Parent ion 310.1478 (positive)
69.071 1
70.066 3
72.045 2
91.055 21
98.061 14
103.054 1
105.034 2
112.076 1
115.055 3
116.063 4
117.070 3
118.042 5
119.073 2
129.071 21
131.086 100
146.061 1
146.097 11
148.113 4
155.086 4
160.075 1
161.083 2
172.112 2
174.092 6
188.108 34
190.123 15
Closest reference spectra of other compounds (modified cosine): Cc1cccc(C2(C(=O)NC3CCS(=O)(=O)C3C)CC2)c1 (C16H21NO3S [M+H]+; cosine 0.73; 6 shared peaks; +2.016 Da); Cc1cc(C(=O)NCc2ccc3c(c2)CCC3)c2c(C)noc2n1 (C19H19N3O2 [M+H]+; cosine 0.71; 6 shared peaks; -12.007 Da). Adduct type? [M+H]+. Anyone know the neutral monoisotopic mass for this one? 309.1399. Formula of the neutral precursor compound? C16H23NO3S. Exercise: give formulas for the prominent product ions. 188.108 C12H14NO+; 131.086 C10H11+; 129.071 C10H9+. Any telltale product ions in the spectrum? 91.055 = benzyl/tropylium, 70.066 = pyrrolinium (proline/pyrrolidine immonium). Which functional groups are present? amide; sulfone; benzene ring; pyrrolidine. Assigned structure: CC(C)(C)S(=O)(=O)CC(=O)N1CCCC1c1ccccc1. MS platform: Bruker timsTOF Pro 2. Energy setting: 40 eV. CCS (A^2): 168.7.
